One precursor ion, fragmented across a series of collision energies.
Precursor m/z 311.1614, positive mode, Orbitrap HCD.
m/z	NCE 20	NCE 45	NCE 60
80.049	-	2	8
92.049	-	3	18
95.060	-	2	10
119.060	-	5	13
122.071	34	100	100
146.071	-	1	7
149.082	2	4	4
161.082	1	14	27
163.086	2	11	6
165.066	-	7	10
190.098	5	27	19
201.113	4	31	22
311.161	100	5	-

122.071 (C6H8N3+) becomes the base peak at high energy, while 311.161 (C16H19N6O+) holds that role at low energy.
PRECURSOR_TYPE: [M+H]+. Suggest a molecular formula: C16H18N6O. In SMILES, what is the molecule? O=C(c1cc2c(nn1)CCC2)N1CCN(c2ncccn2)CC1.
